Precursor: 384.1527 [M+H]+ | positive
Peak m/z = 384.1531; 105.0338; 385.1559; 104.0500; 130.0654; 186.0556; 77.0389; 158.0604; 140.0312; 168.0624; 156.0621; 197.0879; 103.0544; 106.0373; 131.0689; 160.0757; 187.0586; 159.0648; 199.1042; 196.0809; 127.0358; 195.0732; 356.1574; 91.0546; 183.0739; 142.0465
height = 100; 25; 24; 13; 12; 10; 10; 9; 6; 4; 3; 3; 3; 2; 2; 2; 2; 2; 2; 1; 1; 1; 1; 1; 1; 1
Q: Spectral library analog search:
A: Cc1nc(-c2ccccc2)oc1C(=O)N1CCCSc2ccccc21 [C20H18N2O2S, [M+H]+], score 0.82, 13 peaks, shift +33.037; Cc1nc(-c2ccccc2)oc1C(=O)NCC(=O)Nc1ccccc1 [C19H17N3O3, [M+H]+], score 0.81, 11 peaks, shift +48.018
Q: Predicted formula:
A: C21H19F2N3O2
Q: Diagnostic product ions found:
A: 77.0389 = phenyl
Q: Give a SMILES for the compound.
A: Cc1nc(-c2ccccc2)oc1C(=O)N1CCN(c2cc(F)ccc2F)CC1
Q: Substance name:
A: 1-(2,5-difluorophenyl)-4-(4-methyl-2-phenyl-1,3-oxazole-5-carbonyl)piperazine
Q: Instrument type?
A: Bruker timsTOF Pro 2
Q: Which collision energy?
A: 20/40/60 eV combined
Q: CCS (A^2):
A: 198.0
